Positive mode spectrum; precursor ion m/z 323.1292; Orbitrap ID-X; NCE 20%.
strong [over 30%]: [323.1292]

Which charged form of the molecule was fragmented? [M+H]+. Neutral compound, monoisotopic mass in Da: 322.1218. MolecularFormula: C21H14N4.
